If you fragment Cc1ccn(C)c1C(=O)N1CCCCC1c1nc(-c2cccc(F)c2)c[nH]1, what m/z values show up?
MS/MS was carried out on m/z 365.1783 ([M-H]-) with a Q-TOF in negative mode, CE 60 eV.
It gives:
133.032:8,134.043:4,174.060:55,175.069:8,187.068:26,198.061:5,200.073:100,209.051:9,211.067:45,215.097:24,227.099:70
Collision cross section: 191.2
